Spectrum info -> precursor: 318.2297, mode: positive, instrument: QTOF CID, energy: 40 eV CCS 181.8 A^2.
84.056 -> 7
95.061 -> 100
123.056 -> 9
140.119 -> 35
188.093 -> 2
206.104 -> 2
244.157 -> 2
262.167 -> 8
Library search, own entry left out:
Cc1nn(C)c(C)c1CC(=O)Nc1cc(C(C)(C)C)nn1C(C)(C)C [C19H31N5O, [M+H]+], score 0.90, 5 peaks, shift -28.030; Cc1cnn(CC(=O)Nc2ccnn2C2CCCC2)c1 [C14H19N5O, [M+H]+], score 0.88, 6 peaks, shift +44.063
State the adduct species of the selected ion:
[M+H]+
Which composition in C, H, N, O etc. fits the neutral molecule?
C17H27N5O
Determine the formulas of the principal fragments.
262.167 C13H20N5O+, 140.119 C7H14N3+, 123.056 C6H7N2O+, 95.061 C5H7N2+
Which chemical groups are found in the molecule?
amide, pyrazole
SMILES:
Cn1cc(CC(=O)Nc2cc(C(C)(C)C)nn2C(C)(C)C)cn1
